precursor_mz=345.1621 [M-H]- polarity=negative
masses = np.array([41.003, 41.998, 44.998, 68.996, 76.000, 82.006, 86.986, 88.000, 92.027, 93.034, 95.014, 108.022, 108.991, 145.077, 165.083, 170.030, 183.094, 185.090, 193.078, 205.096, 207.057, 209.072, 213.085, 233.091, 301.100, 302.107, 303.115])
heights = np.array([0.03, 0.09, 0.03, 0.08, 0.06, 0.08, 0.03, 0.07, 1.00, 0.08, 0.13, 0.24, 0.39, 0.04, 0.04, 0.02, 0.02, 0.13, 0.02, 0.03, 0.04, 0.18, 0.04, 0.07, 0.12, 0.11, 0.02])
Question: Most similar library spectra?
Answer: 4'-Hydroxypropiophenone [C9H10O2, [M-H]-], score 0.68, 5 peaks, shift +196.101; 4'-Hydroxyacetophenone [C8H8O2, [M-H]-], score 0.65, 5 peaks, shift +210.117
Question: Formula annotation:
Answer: C22H22N2O2
Question: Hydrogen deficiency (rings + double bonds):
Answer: 13
Question: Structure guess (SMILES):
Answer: CCCOc1cccc(C(=O)Nc2ccc(Cc3ccncc3)cc2)c1
Question: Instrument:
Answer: Orbitrap ID-X
Question: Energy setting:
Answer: NCE 60%
